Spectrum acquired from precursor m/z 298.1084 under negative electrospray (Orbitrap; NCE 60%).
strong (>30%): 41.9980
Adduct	[M-H]-
Formula	C17H17NO4
Fragments	41.9980 CNO-
Smiles	O=C(NCC(C(=O)O)c1ccccc1)OCc1ccccc1
